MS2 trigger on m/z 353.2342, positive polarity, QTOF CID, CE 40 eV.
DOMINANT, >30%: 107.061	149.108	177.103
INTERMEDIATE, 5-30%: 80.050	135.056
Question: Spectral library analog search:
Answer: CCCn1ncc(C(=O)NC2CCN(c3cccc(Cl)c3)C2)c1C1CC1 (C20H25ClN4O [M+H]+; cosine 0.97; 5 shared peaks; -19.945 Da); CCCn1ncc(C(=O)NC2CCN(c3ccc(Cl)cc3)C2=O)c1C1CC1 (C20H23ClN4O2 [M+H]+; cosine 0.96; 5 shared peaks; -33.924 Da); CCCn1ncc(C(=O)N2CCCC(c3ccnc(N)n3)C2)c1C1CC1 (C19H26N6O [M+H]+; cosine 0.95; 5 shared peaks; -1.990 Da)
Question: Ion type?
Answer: [M+H]+
Question: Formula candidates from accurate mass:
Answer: C21H28N4O (+1.7 ppm), C13H32N6O3S (+3.6 ppm), C15H30F2N4O3 (-4.8 ppm), C21H33FOS (+9.4 ppm); 27 CHNOPSFCl formulas within 10 ppm
Question: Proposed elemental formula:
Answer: C21H28N4O
Question: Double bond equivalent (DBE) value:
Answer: 10
Question: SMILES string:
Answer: CCCn1ncc(C(=O)NCC2CCN(c3ccccc3)C2)c1C1CC1
